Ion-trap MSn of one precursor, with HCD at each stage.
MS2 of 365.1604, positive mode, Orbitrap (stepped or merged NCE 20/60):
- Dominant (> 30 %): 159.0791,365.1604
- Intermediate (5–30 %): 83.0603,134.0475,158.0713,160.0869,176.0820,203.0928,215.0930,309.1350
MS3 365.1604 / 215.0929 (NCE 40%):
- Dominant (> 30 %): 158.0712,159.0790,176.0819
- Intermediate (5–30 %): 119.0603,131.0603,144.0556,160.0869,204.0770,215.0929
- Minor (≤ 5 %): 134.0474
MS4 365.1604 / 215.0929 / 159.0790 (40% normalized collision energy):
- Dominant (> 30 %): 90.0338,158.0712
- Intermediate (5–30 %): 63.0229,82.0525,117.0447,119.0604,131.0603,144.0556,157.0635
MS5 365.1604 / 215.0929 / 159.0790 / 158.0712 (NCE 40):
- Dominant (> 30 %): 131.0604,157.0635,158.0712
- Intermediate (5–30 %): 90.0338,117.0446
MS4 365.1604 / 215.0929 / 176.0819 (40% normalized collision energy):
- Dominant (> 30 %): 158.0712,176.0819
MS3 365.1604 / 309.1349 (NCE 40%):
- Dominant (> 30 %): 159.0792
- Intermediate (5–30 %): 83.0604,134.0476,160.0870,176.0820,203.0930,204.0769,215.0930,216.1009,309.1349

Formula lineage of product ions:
C20H21N4O3+, minus C9H10O2 gives C11H11N4O+, minus C2H2NO gives C9H9N3+, minus H gives C9H8N3+
C20H21N4O3+, minus C9H10O2 gives C11H11N4O+, minus C2HN gives C9H10N3O+
C20H21N4O3+, minus C3H4O gives C17H17N4O2+
{"adduct": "[M+H]+", "formula": "C20H20N4O3", "smiles": "Cc1nccn1-c1ccnc(C(=O)NCCc2ccc3c(c2)OCCO3)c1"}
